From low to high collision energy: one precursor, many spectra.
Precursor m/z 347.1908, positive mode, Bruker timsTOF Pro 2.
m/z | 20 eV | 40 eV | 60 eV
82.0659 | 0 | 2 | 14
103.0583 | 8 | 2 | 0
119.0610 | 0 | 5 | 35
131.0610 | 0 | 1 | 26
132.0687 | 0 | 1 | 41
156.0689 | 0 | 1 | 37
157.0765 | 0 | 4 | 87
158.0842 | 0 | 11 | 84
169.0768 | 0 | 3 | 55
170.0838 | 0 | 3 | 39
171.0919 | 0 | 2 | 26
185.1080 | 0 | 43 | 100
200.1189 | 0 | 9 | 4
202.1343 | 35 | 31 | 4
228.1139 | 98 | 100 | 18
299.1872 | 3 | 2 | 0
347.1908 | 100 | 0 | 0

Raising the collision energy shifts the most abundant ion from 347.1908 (C18H27N4OS+) to 185.1080 (C12H13N2+).
1. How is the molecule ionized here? [M+H]+
2. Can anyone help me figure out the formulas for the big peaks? 228.1139 C13H14N3O+; 202.1343 C12H16N3+; 185.1080 C12H13N2+; 171.0919 C11H11N2+; 170.0838 C11H10N2+; 169.0768 C11H9N2+; 158.0842 C10H10N2+; 157.0765 C10H9N2+
3. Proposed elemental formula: C18H26N4OS
4. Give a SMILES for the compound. CCC(CSC)NC(=O)N1CCC(c2nc3ccccc3[nH]2)CC1
